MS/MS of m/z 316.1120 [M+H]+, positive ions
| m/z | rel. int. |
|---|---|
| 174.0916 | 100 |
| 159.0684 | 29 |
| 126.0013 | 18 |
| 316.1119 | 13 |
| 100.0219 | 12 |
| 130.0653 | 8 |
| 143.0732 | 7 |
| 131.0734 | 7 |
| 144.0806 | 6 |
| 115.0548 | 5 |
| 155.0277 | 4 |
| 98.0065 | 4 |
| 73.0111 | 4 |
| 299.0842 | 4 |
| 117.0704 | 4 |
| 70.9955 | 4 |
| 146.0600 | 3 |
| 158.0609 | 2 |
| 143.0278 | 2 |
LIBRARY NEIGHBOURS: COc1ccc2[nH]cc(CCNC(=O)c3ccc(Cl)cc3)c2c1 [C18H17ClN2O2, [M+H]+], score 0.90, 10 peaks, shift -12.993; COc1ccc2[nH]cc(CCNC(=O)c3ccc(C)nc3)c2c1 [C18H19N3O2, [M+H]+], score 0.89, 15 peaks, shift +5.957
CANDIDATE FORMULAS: C16H17N3O2S (+1.8 ppm), C8H21N5O4S2 (+3.9 ppm), C12H17N3O7 (-6.1 ppm); 48 CHNOPSFCl formulas within 10 ppm
FORMULA: C16H17N3O2S
FRAGMENTS: 174.0916 C11H12NO+; 159.0684 C10H9NO+; 144.0806 C10H10N+; 143.0732 C10H9N+; 131.0734 C9H9N+; 130.0653 C9H8N+; 126.0013 C5H4NOS+; 100.0219 C4H6NS+
DIAGNOSTIC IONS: 130.0653 = indolylmethyl (quinolinium)
SMILES: COc1cccc2[nH]cc(CCNC(=O)c3scnc3C)c12
INSTRUMENT: Bruker timsTOF Pro 2
COLLISION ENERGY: 20/40/60 eV combined
CCS: 168.7
